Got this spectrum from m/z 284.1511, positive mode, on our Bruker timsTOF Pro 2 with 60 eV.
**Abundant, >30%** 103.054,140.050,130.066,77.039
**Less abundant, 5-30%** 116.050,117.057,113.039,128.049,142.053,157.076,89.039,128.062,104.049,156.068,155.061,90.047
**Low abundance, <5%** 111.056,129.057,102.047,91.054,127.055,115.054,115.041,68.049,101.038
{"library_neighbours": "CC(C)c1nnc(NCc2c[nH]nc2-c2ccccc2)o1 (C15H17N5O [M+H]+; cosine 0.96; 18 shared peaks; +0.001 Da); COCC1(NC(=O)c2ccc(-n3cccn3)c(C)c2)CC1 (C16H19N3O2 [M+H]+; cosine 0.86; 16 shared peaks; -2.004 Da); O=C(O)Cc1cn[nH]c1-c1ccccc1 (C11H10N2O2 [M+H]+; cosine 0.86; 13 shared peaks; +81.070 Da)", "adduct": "[M+H]+", "candidate_formulas": "C12H26FNOS2 (-0.6 ppm), C15H17N5O (+1.8 ppm), C11H25NO5S (-5.4 ppm), C10H17F4N5 (+6.4 ppm), C9H22ClN5O3 (+9.6 ppm); 16 CHNOPSFCl formulas within 10 ppm", "formula": "C15H17N5O", "fragments": "140.050 C10H6N+, 128.049 C9H6N+, 77.039 C6H5+", "diagnostic_ions": "77.039 = phenyl", "smiles": "CCCc1nnc(NCc2c[nH]nc2-c2ccccc2)o1"}
